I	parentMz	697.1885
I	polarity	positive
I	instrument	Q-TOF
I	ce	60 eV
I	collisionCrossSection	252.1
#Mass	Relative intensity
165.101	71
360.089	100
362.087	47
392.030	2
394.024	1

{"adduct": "[2M+Na]+", "neutral_mass": "337.0993", "formula": "C16H17ClFN3O2", "smiles": "CNC(=O)C1CCCCN1C(=O)c1[nH]c2ccc(F)cc2c1Cl"}
